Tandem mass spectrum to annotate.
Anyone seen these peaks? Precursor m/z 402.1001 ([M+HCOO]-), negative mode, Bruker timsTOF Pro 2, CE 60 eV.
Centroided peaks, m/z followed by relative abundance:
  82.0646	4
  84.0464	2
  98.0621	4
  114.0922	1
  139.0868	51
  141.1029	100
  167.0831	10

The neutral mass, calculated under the [M+HCOO]- assumption, is 402.1001 - 44.9982 = 357.1019 Da.
The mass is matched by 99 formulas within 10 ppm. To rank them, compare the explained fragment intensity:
C10H19N3O11 -0.2 ppm, 100%
C23H11N5 +1.3 ppm, 100%
C16H21Cl2N3O2 +2.3 ppm, 100%
While C16H21Cl2N3O2 and C23H11N5 explain an equal share of the peaks, the assignment goes to C16H21Cl2N3O2 (+2.3 ppm, RDBE 7).
Observed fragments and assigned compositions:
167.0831 C8H11N2O2-, loss of C9H11Cl2NO2
141.1029 C7H13N2O-, loss of C10H9Cl2NO3
139.0868 C7H11N2O-, loss of C10H11Cl2NO3
98.0621 C5H8NO-, loss of C12H14Cl2N2O3
82.0646 C5H8N-, loss of C12H14Cl2N2O4
Fragment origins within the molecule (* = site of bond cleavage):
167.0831 *C(=O)NC1CCCC1C(=O)NC
141.1029 *NC1CCCC1C(=O)NC
139.0868 *NC1CCCC1C(=O)NC
98.0621 *CCC(*)C(=O)NC
It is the C16H21Cl2N3O2 compound drawn as CNC(=O)C1CCCC1NC(=O)NC(C)c1ccc(Cl)cc1Cl.
